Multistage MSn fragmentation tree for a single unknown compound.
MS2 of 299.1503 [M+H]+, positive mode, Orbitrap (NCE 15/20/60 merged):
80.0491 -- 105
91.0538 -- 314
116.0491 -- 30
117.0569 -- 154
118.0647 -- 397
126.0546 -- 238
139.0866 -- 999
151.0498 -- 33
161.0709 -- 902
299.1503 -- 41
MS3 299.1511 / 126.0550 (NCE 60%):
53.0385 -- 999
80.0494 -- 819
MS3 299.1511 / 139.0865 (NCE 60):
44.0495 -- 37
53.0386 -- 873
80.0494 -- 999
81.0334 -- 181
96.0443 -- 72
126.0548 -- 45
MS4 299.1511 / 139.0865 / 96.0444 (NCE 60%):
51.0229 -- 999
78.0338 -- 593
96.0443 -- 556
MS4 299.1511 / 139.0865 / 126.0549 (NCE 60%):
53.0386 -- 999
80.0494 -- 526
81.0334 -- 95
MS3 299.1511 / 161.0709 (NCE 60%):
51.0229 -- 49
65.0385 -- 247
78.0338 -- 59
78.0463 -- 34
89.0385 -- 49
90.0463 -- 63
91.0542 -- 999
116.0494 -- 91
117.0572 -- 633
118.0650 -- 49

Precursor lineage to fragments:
C16H19N4O2+, minus C9H8N2O gives C7H11N2O+, minus C2H5N gives C5H6NO+
C16H19N4O2+, minus C7H10N2O gives C9H9N2O+
What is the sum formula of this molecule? C16H18N4O2
Inferred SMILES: O=c1cccc(CN(C)C(=O)Nc2cccc(C3CC3)n2)[nH]1
